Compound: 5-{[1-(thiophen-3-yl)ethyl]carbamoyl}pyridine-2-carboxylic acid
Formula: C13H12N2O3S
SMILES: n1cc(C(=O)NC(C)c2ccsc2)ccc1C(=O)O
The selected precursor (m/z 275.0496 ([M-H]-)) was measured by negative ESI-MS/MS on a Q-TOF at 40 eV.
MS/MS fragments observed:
78.0340/1000 "C5H4N-" | 231.0571/229 "C12H11N2OS-" | 82.9948/214 "C4H3S-" | 121.0401/178 "C6H5N2O-" | 118.0273/172 "C7H4NO-"
